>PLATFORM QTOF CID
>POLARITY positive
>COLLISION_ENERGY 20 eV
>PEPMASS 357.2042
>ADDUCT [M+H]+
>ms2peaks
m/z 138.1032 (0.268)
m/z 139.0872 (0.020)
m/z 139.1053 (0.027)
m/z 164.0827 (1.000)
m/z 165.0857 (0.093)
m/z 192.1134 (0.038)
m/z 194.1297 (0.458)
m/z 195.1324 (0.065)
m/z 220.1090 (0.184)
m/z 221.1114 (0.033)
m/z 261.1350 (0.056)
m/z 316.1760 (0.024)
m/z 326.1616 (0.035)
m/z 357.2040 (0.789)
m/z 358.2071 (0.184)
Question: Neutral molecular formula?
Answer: C18H24N6O2
Question: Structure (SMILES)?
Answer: CCc1cc(NC(=O)C2CC(=O)N(C)C2c2cnn(C)c2C)nc(C)n1
